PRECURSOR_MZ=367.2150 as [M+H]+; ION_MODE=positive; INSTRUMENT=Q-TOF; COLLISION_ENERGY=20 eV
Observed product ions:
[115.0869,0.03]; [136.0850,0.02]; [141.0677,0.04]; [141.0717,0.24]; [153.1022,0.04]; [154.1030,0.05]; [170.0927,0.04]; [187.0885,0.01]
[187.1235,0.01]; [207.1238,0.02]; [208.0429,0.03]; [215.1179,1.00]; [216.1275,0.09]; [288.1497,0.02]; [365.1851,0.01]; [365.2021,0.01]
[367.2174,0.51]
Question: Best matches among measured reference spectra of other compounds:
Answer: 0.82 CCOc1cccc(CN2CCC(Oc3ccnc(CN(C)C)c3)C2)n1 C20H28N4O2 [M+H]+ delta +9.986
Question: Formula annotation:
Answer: C21H26N4O2
Question: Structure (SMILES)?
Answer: CN(C)Cc1cc(OC2CCN(CCOc3ccccc3C#N)C2)ccn1
